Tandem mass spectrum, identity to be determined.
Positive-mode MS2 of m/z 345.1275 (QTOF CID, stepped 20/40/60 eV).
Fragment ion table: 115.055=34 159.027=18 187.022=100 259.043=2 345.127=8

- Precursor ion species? [M+H]+
- Anyone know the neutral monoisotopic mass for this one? 344.1195
- Ion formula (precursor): C18H21N2O3S+
- Can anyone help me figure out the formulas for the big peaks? 187.022 C11H7OS+, 159.027 C10H7S+
- Ion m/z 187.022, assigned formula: C11H7OS+
- What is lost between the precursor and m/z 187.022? C7H14N2O2
- Determine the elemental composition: C18H20N2O3S
- What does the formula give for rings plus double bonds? 10
- Functional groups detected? amide, alcohol, benzene ring, piperazine, thiophene
- Exam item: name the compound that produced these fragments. 2-hydroxy-1-[4-(4-phenylthiophene-3-carbonyl)piperazin-1-yl]propan-1-one
- Output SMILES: CC(O)C(=O)N1CCN(C(=O)c2cscc2-c2ccccc2)CC1
